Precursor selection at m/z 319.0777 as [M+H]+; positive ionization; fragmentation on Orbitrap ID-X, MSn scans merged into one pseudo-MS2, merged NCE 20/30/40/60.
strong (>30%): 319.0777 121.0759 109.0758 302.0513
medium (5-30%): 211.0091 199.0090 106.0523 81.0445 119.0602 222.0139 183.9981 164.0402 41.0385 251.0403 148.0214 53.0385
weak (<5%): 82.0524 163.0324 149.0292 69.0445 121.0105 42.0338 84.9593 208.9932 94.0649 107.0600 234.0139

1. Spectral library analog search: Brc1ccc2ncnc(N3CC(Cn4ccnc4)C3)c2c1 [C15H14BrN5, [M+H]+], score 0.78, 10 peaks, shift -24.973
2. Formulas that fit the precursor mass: C15H15ClN4S (-0.5 ppm), C11H14N2O9 (+1.6 ppm), C12H16ClFN4OS (-4.1 ppm); 40 CHNOPSFCl formulas within 5 ppm
3. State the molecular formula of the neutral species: C15H15ClN4S
4. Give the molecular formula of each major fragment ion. 302.0513 C15H13ClN3S+, 211.0091 C9H8ClN2S+, 199.0090 C8H8ClN2S+, 121.0759 C7H9N2+, 119.0602 C7H7N2+, 109.0758 C6H9N2+, 106.0523 C6H6N2+, 81.0445 C4H5N2+
5. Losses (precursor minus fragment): H3N (ammonia) to 302.0513
6. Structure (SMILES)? Cc1ccc(Cl)c2sc(N3CC(Cn4ccnc4)C3)nc12
